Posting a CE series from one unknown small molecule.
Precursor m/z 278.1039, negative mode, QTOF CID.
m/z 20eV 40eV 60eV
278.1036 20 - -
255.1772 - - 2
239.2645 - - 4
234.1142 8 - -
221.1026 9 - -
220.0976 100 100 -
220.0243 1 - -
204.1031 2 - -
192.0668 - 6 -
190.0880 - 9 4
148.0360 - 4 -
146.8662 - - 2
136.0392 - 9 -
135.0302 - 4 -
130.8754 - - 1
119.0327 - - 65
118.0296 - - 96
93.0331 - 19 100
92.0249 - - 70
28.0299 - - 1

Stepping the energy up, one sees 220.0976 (C12H14NO3-) lose its lead to 93.0331 (C6H5O-).
adduct: [M-H]-
fragments: 220.0976 C12H14NO3-, 118.0296 C7H4NO-, 93.0331 C6H5O-, 92.0249 C6H4O-
formula: C14H17NO5
smiles: CC1(NC(=O)c2cccc(OCC(=O)O)c2)CCOC1
name: 2-{3-[(3-methyloxolan-3-yl)carbamoyl]phenoxy}acetic acid
